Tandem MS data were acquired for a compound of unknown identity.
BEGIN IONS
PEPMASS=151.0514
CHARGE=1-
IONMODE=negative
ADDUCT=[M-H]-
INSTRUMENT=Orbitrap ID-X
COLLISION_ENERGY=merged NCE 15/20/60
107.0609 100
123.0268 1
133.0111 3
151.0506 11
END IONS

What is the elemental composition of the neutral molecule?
C7H8N2O2
Tentative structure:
n1nc(C)c(C(=O)O)cc1C
